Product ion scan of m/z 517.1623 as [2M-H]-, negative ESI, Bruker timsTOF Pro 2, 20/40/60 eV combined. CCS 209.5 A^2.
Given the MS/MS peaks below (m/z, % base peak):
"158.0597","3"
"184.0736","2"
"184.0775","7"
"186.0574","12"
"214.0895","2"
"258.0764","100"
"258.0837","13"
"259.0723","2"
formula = C14H13NO4
name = 3-[4-(furan-3-amido)phenyl]propanoic acid
smiles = OC(=O)CCc1ccc(NC(=O)c2ccoc2)cc1
